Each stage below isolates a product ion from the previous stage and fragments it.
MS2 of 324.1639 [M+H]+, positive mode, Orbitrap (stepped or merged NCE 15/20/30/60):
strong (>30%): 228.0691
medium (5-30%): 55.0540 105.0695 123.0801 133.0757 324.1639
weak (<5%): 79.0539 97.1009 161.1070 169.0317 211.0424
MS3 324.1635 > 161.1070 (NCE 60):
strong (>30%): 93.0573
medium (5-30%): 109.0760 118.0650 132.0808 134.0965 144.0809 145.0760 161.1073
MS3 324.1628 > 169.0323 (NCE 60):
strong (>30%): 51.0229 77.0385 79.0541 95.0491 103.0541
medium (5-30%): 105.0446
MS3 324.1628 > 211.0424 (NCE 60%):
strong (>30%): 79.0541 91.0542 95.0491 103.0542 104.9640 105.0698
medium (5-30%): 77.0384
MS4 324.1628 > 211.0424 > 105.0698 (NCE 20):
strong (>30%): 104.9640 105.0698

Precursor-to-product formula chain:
C17H26NO3S+ -(C9H17NO)-> C8H9O2S+
C17H26NO3S+ -(C7H15N)-> C10H11O3S+ -(C2H2O3S)-> C8H9+
Question: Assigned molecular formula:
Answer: C17H25NO3S
Question: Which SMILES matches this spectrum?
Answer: Cc1ccc(S(=O)(=O)CC(=O)NC2CCCCCC2)cc1C
